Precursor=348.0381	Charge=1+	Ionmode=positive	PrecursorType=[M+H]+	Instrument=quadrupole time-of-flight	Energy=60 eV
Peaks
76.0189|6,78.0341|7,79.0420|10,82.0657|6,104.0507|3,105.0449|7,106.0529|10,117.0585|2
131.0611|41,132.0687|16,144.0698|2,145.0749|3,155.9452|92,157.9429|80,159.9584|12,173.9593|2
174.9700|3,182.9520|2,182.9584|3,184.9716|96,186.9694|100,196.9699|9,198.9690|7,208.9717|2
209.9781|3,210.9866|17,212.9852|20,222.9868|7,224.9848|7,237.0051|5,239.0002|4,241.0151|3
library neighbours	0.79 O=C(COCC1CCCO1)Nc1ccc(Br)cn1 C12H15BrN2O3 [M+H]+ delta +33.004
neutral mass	347.0303
formula	C12H18BrN3O2S
fragments	210.9866 C8H8BrN2+; 184.9716 C6H6BrN2+; 155.9452 C5H3BrN+; 132.0687 C8H8N2+; 131.0611 C8H7N2+
smiles	CN(C1CCN(c2ccc(Br)cn2)CC1)S(C)(=O)=O
